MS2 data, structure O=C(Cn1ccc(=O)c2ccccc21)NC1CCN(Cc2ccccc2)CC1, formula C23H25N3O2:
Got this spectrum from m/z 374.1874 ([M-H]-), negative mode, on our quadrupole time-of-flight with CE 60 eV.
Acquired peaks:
102.034	23	C7H4N-
128.051	59	C9H6N-
144.045	100	C9H6NO-
157.055	30	C10H7NO-
158.061	64	C10H8NO-
Collision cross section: 209.6
